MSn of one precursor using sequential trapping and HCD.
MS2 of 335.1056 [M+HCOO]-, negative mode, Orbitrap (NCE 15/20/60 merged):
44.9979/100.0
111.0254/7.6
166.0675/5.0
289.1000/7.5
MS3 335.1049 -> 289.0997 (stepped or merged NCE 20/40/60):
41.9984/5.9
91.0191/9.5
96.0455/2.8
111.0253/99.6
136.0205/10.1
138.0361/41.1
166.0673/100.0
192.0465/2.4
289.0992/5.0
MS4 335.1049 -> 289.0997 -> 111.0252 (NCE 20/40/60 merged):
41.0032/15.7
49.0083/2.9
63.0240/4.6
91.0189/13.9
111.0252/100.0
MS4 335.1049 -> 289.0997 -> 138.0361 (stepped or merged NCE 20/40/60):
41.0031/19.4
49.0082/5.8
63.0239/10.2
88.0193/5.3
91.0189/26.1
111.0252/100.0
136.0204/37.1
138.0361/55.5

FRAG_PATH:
C16H16FN2O5- -(CH2O2)-> C15H14FN2O3- -(C9H10N2O2)-> C6H4FO-
C16H16FN2O5- -(CH2O2)-> C15H14FN2O3- -(C8H9NO2)-> C7H5FNO-
Which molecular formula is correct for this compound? C15H15FN2O3. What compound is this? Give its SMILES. O=C(NCc1ccoc1)NC1CCOc2ccc(F)cc21.
